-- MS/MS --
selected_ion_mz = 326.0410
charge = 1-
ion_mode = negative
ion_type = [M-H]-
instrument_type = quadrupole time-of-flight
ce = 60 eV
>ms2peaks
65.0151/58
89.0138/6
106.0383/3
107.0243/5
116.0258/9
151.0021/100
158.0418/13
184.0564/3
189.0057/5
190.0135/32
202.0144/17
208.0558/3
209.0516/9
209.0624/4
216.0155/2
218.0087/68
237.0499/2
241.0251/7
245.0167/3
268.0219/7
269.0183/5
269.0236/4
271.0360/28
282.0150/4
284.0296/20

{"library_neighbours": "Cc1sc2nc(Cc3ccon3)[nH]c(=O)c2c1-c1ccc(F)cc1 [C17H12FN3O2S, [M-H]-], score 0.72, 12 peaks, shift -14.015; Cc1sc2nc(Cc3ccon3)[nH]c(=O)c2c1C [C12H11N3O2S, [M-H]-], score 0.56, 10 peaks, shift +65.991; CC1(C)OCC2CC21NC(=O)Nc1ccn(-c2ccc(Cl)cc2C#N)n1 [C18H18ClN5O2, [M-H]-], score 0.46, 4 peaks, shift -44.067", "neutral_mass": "327.0478", "formula": "C16H10FN3O2S", "fragments": "241.0251 C13H6FN2S-", "smiles": "O=c1[nH]c(Cc2ccon2)nc2scc(-c3ccc(F)cc3)c12"}
